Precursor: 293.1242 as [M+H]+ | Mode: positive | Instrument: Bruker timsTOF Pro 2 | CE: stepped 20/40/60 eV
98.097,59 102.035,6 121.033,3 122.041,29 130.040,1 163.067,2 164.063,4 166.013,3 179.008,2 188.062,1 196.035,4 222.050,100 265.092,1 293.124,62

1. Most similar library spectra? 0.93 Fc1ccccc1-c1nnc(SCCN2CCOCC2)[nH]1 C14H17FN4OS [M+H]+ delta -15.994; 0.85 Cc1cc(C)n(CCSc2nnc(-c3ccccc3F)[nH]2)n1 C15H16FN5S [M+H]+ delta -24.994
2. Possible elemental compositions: C13H16N4O4 (-0.8 ppm), C12H20O8 (+3.8 ppm), C14H17FN4S (+3.9 ppm); 26 CHNOPSFCl formulas within 10 ppm
3. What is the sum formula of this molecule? C14H17FN4S
4. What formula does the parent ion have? C14H18FN4S+
5. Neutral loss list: C4H9N (pyrrolidine) to 222.050
6. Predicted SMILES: Fc1ccccc1-c1nnc(SCCN2CCCC2)[nH]1
